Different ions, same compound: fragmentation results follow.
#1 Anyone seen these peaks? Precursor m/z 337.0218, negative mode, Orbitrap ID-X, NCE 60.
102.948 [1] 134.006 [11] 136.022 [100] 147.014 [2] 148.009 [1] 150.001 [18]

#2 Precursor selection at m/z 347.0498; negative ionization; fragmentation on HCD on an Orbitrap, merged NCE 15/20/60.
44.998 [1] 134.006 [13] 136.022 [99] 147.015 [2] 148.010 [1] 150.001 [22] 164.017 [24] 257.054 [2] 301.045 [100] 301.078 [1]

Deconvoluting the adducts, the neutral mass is 302.0524 from 337.0218 as [M+Cl]-, 302.0516 from 347.0498 as [M+HCOO]-.
Q: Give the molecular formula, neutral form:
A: C15H11FN2O2S
Q: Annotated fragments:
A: from the [M+HCOO]- precursor, 301.045 C15H10FN2O2S-, 164.017 C8H6NOS-, 150.001 C7H4NOS-, 136.022 C7H6NS-, 134.006 C7H4NS-
Q: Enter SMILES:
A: O=C(Cn1c(=O)sc2ccccc21)Nc1cccc(F)c1
